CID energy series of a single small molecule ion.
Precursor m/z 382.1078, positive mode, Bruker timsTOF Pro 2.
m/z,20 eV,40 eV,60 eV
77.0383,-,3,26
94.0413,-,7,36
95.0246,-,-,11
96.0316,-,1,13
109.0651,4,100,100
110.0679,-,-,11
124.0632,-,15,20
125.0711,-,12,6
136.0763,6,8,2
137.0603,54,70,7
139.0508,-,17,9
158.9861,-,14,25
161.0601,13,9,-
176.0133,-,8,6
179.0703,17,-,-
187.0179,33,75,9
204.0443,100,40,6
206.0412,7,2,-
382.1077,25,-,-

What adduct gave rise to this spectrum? [M+H]+. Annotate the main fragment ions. 179.0703 C10H11O3+; 161.0601 C10H9O2+; 158.9861 C4H3N2O3S+; 137.0603 C8H9O2+; 125.0711 C6H9N2O+; 124.0632 C6H8N2O+; 109.0651 C7H9O+; 96.0316 C4H4N2O+. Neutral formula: C16H19N3O6S. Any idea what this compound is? 3-(3-methoxyphenyl)-3-{5H,6H,7H-pyrazolo[3,2-b][1,3]oxazine-3-sulfonamido}propanoic acid. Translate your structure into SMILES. COc1cccc(C(CC(=O)O)NS(=O)(=O)c2cnn3c2OCCC3)c1.
